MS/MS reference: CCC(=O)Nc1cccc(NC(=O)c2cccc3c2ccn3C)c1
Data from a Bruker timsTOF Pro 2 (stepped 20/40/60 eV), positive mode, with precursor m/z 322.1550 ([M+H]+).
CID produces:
Large (above 30% of base peak) at m/z 130.0660 / 158.0611.
Medium (5-30%) at m/z 77.0392 / 103.0548 / 132.0815 / 304.1456 / 322.1554.
Small (below 5%) at m/z 117.0579 / 128.0504 / 191.0824.
